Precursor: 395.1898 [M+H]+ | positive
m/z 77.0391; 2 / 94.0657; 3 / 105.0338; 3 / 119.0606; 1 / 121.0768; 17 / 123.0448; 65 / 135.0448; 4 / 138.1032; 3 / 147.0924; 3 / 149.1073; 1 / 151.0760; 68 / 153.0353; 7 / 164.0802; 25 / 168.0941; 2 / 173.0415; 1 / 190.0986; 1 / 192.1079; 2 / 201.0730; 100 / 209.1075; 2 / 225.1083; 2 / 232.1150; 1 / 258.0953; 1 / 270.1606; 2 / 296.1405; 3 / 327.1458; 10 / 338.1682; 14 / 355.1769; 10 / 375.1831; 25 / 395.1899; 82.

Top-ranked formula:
C19H24F2N4O3
Suggested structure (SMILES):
CCOc1cc(CN(C)C(=O)NC2CCc3[nH]ncc3C2)ccc1OC(F)F
Instrument:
Bruker timsTOF Pro 2
CE:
20/40/60 eV combined
Collision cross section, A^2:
180.1
